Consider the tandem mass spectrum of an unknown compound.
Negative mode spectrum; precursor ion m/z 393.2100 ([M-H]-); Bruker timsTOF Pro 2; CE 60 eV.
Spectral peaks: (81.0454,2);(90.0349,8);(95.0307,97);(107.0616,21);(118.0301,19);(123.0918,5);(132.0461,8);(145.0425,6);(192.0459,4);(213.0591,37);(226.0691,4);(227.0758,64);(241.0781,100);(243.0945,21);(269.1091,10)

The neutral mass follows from [M-H]- as 393.2100 + 1.0073 = 394.2173 Da.
Even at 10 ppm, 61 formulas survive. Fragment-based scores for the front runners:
C15H29ClF2N8 +0.3 ppm, 91%
C23H27FN4O +1.0 ppm, 100%
C13H25F3N10O +2.0 ppm, 98%
C15H26N10O3 -4.2 ppm, 75%
C16H24F2N10 +4.9 ppm, 98%
m/z 145.0425 is explained by C23H27FN4O as C8H5N2O-; no subformula of C16H24F2N10 matches it.
The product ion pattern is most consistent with C23H27FN4O (mass error +1.0 ppm, RDBE 12).
With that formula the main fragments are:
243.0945 C14H12FN2O-, loss of C9H14N2
241.0781 C14H10FN2O-, loss of C9H16N2
118.0301 C7H4NO-, loss of C16H22FN3
107.0616 C6H7N2-, loss of C17H19FN2O
95.0307 C6H4F-, loss of C17H22N4O
Assigned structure Cc1c(C(C)NCc2cccc(NC(=O)c3ccc(F)cc3)c2)cnn1C(C)C; molecular formula C23H27FN4O.
